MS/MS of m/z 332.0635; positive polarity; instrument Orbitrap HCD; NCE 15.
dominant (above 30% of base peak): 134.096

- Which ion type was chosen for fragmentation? [M+H]+
- Exact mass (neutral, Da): 331.0572
- Elemental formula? C17H18BrNO
- What's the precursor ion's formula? C17H19BrNO+
- Assign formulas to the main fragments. 134.096 C9H12N+
- Groups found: ketone, aniline nitrogen, benzene ring, aryl bromide
- Translate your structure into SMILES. CCc1ccc(NCCC(=O)c2ccc(Br)cc2)cc1
